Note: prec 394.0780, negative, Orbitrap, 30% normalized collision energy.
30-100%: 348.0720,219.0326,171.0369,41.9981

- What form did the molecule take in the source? [M+HCOO]-
- Identify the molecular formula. C17H14ClF2N3O
- Assigned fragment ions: 348.0720 C17H13ClF2N3O-; 219.0326 C11H8ClN2O-; 41.9981 CNO-
- Which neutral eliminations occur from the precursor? CH2O2 (formic acid from the adduct) to 348.0720
- List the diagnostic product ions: 41.9981 = cyanate
- Translate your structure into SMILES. O=C(NCCc1c[nH]c2ccc(Cl)cc12)C(F)(F)c1cccnc1
